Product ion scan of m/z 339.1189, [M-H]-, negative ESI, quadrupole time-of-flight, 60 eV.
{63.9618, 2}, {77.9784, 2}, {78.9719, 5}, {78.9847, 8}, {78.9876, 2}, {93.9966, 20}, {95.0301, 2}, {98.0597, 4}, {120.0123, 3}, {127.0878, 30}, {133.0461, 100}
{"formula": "C16H21FN2O3S", "groups": "amide; sulfonamide; benzene ring; piperidine; aryl fluoride", "smiles": "CS(=O)(=O)N1CCCC(C(=O)NC2CCc3cc(F)ccc32)C1", "name": "N-(5-fluoro-2,3-dihydro-1H-inden-1-yl)-1-methanesulfonylpiperidine-3-carboxamide"}
